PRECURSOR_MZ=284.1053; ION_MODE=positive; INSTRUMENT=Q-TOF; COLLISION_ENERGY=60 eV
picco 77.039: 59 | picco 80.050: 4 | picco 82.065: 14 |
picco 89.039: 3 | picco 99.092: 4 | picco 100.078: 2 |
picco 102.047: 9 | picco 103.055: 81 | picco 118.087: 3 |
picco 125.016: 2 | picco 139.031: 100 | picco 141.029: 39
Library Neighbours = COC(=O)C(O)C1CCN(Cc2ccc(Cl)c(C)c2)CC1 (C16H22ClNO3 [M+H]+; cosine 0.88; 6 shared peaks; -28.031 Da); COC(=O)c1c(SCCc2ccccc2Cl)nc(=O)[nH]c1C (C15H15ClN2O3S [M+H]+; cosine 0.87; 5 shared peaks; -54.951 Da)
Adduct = [M+H]+
Neutral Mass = 283.0975
Formula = C14H18ClNO3
Precursor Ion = C14H19ClNO3+
Smiles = Cc1cccc(CC(=O)N2CC(O)CC2CO)c1Cl
